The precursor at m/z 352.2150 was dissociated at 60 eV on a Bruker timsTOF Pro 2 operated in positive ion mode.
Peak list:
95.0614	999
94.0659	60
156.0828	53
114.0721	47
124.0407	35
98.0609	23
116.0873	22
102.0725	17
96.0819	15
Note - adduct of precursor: [M+H]+. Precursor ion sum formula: C17H27FN5O2+. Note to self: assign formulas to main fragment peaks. 156.0828 C8H11FNO+; 124.0407 C6H6NO2+; 114.0721 C6H9FN+. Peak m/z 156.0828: C8H11FNO+. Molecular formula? C17H26FN5O2. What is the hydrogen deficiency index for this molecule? 7. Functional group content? amide; lactam; tertiary amine; pyrrolidine; imidazole. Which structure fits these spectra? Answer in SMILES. CN1CC(C(=O)N(C)CC2CC(F)CN2Cc2nccn2C)CC1=O.
